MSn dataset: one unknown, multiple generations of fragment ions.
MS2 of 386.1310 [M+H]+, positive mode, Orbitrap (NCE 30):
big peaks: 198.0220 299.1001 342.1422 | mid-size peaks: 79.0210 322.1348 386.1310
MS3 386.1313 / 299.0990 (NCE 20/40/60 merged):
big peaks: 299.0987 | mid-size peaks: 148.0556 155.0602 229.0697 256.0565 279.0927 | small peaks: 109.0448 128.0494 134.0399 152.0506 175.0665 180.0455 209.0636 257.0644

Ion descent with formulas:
C20H18F2N3O3+, minus C3H5NO2 gives C17H13F2N2O+
What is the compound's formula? C20H17F2N3O3
Write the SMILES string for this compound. O=C(O)c1cn(-c2ccc(F)cc2)c2cc(N3CCNCC3)c(F)cc2c1=O
Compound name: Sarafloxacin
